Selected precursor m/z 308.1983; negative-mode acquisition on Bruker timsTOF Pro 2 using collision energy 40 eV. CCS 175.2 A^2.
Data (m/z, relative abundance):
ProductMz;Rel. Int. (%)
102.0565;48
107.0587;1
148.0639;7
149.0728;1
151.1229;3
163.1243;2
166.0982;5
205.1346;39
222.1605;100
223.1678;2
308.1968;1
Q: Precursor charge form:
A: [M-H]-
Q: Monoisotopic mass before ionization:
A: 309.2052
Q: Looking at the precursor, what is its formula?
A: C16H26N3O3-
Q: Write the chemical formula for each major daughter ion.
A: 222.1605 C12H20N3O-, 205.1346 C12H17N2O-, 166.0982 C8H12N3O-, 148.0639 C8H8N2O-, 102.0565 C4H8NO2-
Q: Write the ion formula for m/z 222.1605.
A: C12H20N3O-
Q: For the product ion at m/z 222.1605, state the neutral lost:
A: C4H6O2
Q: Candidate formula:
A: C16H27N3O3
Q: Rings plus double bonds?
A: 5
Q: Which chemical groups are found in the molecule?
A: carboxylic acid, amide, pyrazole
Q: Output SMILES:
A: Cc1nn(CC(C)C)c(C)c1CCC(=O)NC(C)CC(=O)O
